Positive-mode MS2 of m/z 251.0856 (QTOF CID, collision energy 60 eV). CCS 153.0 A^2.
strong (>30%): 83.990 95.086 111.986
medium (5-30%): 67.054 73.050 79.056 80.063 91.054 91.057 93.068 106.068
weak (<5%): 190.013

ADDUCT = [M+H-H2O]+
FORMULA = C12H16N2O3S
FRAGMENTS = 111.986 C4H2NOS+; 95.086 C7H11+; 93.068 C7H9+; 91.054 C7H7+; 83.990 C3H2NS+; 80.063 C6H8+; 73.050 C3H7NO+; 67.054 C5H7+
SMILES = C1(C(=O)O)CCCCCC1NC(=O)c1cscn1
NAME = 2-(1,3-thiazole-4-amido)cycloheptane-1-carboxylic acid
